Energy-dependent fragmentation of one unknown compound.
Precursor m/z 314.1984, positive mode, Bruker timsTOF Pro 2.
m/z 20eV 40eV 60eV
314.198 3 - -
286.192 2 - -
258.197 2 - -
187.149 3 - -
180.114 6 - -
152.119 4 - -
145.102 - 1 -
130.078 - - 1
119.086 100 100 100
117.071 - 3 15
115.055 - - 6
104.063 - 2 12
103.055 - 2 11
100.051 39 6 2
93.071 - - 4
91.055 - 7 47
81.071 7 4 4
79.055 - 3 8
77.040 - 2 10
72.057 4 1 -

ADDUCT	[M+H]+
FRAGMENTS	119.086 C9H11+; 117.071 C9H9+; 104.063 C8H8+; 103.055 C8H7+; 91.055 C7H7+; 77.040 C6H5+
FORMULA	C17H23N5O
SMILES	Cc1ccc(C2(CNC(=O)Cn3cnnn3)CCCC2)c(C)c1
NAME	N-{[1-(2,4-dimethylphenyl)cyclopentyl]methyl}-2-(1H-1,2,3,4-tetrazol-1-yl)acetamide
